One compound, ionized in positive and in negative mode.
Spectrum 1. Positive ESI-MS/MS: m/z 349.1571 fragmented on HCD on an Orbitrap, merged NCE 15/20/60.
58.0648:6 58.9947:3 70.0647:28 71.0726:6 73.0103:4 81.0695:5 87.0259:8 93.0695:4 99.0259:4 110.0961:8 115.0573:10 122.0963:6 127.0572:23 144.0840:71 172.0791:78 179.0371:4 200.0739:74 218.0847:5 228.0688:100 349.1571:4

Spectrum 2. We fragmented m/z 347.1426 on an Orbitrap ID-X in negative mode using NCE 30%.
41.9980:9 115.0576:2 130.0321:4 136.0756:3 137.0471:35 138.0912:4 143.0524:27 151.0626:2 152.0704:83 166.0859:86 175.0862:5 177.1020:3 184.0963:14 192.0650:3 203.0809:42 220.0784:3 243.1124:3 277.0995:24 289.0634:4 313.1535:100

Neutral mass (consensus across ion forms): 348.1498 from 349.1571 as [M+H]+; 348.1499 from 347.1426 as [M-H]-
{"formula": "C18H24N2O3S", "fragments": "from the [M+H]+ precursor, 228.0688 C10H14NO3S+, 200.0739 C9H14NO2S+, 172.0791 C8H14NOS+, 144.0840 C7H14NS+, 70.0647 C4H8N+", "smiles": "CCC1SC(CC)C(=O)N(CC(=O)Nc2cccc(C)c2C)C1=O"}
